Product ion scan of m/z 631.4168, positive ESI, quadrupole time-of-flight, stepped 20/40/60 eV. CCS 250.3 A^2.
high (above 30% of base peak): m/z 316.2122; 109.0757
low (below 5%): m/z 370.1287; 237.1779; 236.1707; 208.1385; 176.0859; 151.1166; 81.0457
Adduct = [2M+H]+
Formula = C17H25N5O
Rdbe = 8
Smiles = Cc1c(CNC2CCOC2c2cnn(CC3CC3)c2)cnn1C
